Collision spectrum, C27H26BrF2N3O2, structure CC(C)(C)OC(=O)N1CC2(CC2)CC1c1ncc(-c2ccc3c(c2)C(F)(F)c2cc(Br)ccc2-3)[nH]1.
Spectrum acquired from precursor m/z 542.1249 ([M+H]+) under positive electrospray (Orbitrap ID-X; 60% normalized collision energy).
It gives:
intense, >30%: 96.081 [C6H10N+]	346.999 [C16H10BrF2N2+]. moderate, 5-30%: 94.065 [C6H8N+]	299.982	326.993 [C16H9BrFN2+]	425.046 [C22H16BrF2N2+]. faint, <5%: 68.049 [C4H6N+]	79.054 [C6H7+]	241.070	324.997	358.999 [C17H10BrF2N2+]	397.015 [C20H12BrF2N2+]	410.023 [C21H13BrF2N2+].
